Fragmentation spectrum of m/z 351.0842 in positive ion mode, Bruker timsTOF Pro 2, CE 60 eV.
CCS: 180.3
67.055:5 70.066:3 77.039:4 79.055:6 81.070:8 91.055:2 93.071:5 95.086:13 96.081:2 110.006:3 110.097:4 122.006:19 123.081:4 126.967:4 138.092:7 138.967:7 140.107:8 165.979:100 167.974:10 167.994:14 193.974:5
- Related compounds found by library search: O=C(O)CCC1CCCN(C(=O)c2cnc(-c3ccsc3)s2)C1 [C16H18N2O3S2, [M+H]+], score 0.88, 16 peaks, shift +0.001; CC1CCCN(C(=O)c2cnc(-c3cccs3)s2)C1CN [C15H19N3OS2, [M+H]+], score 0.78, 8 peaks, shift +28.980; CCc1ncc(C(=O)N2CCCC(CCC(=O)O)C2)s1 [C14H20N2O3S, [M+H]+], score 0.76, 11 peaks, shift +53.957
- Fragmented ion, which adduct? [M+H]+
- Molecular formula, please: C16H18N2O3S2
- Top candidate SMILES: O=C(O)CCC1CCCCN1C(=O)c1cnc(-c2cccs2)s1
